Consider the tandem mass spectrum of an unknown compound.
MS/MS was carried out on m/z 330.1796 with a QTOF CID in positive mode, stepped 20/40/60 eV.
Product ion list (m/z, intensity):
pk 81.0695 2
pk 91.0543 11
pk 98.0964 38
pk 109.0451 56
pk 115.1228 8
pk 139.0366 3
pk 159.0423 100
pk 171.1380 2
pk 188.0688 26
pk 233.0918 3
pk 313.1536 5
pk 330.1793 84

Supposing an [M+H]+ ion, M works out to 330.1796 - 1.0073 = 329.1723 Da.
A 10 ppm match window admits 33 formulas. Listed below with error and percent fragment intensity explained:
C11H28FN5OS2 +1.2 ppm, 73%
C16H22F3N3O +2.5 ppm, 100%
C14H19N9O +3.2 ppm, 78%
Top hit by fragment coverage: C16H22F3N3O [+2.5 ppm, RDBE 6]
Assigned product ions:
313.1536 C16H20F3N2O+, loss of ammonia (H3N)
233.0918 C10H12F3N2O+, loss of C6H11N
188.0688 C9H9F3N+, loss of C7H14N2O
159.0423 C8H6F3+, loss of C8H17N3O
115.1228 C6H15N2+, loss of C10H8F3NO
98.0964 C6H12N+, loss of C10H11F3N2O
91.0543 C7H7+, loss of C9H16F3N3O; benzyl/tropylium
Substructure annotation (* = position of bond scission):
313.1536 *C1CCN(C(=O)CNC(c2ccccc2)C(F)(F)F)C(C)C1
188.0688 *CNC(c1ccccc1)C(F)(F)F
159.0423 *C(c1ccccc1)C(F)(F)F
115.1228 *N1CCC(N)CC1C
Assigned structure C1CC(N)CC(C)N1C(=O)CNC(c1ccccc1)C(F)(F)F; molecular formula C16H22F3N3O.
